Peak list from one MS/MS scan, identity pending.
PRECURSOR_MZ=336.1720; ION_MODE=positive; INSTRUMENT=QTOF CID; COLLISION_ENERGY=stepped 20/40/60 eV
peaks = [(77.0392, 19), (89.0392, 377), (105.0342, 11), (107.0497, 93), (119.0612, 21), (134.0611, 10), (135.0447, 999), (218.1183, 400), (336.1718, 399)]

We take [M+H]+, so the intact neutral weighs 336.1720 - 1.0073 = 335.1647 Da.
34 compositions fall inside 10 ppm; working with C20H21N3O2 (+4.0 ppm; RDBE 12).
Fragment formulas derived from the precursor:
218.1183 C13H16NO2+, loss of C7H6N2
135.0447 C8H7O2+, loss of C12H15N3
107.0497 C7H7O+, loss of C13H15N3O
89.0392 C7H5+, loss of C13H17N3O2
Substructures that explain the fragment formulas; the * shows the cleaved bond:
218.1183 *C1CCCN(C(=O)c2cccc(CO)c2)C1
135.0447 *C(=O)c1cccc(CO)c1
107.0497 *c1cccc(CO)c1
89.0392 *Cc1cccc(*)c1
Verdict: O=C(c1cccc(CO)c1)N1CCCC(n2cnc3ccccc32)C1 (formula C20H21N3O2).
